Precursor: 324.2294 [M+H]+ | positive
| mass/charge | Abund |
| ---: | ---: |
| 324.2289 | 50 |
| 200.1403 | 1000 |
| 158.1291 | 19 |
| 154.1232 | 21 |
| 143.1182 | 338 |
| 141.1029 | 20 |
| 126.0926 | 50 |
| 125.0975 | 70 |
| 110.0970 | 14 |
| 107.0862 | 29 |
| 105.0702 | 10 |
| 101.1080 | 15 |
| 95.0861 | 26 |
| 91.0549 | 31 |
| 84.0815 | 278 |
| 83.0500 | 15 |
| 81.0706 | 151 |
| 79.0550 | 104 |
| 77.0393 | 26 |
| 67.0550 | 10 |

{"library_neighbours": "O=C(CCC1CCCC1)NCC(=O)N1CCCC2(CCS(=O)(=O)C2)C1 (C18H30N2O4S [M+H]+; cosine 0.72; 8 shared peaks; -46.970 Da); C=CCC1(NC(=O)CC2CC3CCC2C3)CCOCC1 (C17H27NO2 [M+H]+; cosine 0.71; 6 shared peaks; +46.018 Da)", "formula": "C17H29N3O3", "diagnostic_ions": "84.0815 = tetrahydropyridinium (piperidine type)", "smiles": "CC(=O)NC1CCCN(C(=O)CNC2(C3CC3)CCOCC2)C1", "instrument": "Bruker timsTOF Pro 2", "collision_energy": "stepped 20/40/60 eV", "ccs": "177.6"}
